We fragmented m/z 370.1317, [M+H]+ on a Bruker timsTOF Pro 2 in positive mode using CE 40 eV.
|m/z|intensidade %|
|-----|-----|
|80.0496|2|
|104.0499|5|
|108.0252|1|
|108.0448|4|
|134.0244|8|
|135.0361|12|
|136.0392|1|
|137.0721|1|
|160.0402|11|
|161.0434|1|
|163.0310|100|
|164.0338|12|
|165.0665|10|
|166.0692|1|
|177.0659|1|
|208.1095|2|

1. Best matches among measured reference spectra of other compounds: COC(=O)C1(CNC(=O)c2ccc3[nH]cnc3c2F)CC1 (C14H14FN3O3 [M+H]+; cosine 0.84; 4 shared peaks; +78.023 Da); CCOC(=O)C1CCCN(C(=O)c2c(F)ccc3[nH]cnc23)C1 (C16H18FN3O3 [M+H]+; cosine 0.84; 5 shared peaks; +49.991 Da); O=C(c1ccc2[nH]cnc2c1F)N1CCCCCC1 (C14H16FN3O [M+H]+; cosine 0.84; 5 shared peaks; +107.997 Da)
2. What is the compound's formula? C18H16FN5O3
3. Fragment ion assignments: 163.0310 C8H4FN2O+; 135.0361 C7H4FN2+; 104.0499 C7H6N+
4. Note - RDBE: 13
5. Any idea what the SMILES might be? CNC(=O)c1ncoc1C1C2CC1N(C(=O)c1cc(F)cc3[nH]cnc13)C2
